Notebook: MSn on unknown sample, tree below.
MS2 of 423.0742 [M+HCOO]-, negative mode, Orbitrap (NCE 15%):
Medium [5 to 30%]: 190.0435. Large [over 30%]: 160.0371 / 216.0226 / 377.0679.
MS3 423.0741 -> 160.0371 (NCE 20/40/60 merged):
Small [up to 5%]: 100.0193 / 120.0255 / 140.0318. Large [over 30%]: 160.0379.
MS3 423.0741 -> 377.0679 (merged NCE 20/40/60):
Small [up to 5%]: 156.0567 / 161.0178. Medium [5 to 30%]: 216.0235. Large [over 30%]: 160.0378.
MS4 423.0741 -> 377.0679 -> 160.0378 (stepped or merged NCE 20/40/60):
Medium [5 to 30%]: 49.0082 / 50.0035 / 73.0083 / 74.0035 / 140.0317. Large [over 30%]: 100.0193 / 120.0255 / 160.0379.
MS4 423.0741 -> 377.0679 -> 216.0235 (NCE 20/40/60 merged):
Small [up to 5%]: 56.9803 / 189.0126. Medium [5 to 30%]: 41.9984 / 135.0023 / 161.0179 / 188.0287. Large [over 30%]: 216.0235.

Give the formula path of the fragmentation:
C18H14F3N4O3S- -(C11H9N3O3S)-> C7H5F3N-
C18H14F3N4O3S- -(CH2O2)-> C17H12F3N4OS- -(C10H7N3OS)-> C7H5F3N-
C18H14F3N4O3S- -(CH2O2)-> C17H12F3N4OS- -(C7H6F3N)-> C10H6N3OS-
formula	C17H13F3N4OS
smiles	O=C(NCc1nccnc1-c1ccsc1)Nc1ccc(C(F)(F)F)cc1
